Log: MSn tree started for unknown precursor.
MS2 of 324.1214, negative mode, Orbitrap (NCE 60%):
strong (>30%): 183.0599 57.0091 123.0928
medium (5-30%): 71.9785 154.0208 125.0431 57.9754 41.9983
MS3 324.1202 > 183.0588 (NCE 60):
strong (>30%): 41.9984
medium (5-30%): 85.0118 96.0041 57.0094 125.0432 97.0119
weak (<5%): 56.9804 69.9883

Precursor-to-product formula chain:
C15H22N3OS2- -(C7H11NS)-> C8H11N2OS-
Selected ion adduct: [M-H]-. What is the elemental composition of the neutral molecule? C15H23N3OS2. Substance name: N-cyclohexyl-2-[(4-ethyl-5-methyl-3-thienyl)carbonyl]hydrazinecarbothioamide. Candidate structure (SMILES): C1CCC(NC(=S)NNC(=O)c2csc(C)c2CC)CC1.
